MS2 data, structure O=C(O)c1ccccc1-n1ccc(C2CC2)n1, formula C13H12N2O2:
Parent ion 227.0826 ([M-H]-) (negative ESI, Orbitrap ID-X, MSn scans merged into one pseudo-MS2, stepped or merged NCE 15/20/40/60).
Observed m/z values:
40.0190 (18); 116.0502 (100); 183.0921 (23) C12H11N2-; 227.0818 (6) C13H11N2O2-
